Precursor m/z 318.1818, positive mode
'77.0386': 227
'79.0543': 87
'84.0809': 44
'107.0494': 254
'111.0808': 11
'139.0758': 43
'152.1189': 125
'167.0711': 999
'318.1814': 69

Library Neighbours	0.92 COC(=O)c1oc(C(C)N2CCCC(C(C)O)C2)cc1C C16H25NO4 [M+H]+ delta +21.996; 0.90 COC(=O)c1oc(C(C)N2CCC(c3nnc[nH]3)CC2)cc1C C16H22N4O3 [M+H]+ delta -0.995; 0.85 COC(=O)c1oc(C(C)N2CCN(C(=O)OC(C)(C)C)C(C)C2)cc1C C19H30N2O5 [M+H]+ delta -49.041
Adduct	[M+H]+
Formula	C17H23N3O3
Fragments	167.0711 C9H11O3+; 152.1189 C8H14N3+; 107.0494 C7H7O+; 79.0543 C6H7+; 77.0386 C6H5+
Smiles	COC(=O)c1oc(C(C)N2CCC(n3cccn3)CC2)cc1C
Instrument	Bruker timsTOF Pro 2
Collision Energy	20/40/60 eV combined
Ccs	173.2
